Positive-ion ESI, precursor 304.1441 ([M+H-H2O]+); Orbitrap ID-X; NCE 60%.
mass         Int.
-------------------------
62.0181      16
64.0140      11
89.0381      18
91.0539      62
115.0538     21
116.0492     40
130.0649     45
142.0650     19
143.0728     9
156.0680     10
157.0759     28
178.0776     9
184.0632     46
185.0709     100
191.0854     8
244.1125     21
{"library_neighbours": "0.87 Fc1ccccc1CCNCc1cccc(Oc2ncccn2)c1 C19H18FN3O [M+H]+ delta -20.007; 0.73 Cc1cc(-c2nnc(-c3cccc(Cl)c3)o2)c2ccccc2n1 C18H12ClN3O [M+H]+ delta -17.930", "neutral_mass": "321.1477", "formula": "C19H19N3O2", "fragments": "185.0709 C11H9N2O+; 184.0632 C11H8N2O+; 157.0759 C10H9N2+; 130.0649 C9H8N+; 116.0492 C8H6N+; 115.0538 C9H7+; 91.0539 C7H7+; 89.0381 C7H5+", "groups": "alcohol; secondary amine; benzene ring; pyrimidine", "smiles": "OC(CNCc1cccc(Oc2ncccn2)c1)c1ccccc1"}
